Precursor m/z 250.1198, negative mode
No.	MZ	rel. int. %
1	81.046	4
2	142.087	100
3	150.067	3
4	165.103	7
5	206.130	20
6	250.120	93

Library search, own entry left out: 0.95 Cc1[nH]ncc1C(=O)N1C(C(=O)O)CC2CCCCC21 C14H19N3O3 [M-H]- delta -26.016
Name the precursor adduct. [M-H]-
Formula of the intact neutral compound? C12H17N3O3
Major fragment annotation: 206.130 C11H16N3O-; 165.103 C9H13N2O-; 142.087 C7H12NO2-; 81.046 C4H5N2-
Count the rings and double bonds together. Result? 6
Functional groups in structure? carboxylic acid, amide, piperidine, pyrazole
Write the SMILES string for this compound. Cc1[nH]ncc1C(=O)N1CCC(C(=O)O)CC1C
Instrument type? Bruker timsTOF Pro 2
CE: 20 eV
Collision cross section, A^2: 164.5
